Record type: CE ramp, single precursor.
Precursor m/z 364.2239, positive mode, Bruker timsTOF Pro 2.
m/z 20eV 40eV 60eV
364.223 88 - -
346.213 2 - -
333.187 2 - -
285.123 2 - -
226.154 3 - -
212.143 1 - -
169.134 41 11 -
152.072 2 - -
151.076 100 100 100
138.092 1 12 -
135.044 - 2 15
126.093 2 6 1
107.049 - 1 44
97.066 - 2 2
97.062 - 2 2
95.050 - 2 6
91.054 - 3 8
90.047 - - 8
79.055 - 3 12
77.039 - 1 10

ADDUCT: [M+H]+
FRAGMENTS: 169.134 C9H17N2O+, 151.076 C9H11O2+, 138.092 C8H12NO+, 135.044 C8H7O2+, 107.049 C7H7O+, 79.055 C6H7+
FORMULA: C19H29N3O4
SMILES: CNC(=O)C1CCCC1NC(C)C(=O)NCc1ccc(OC)c(OC)c1
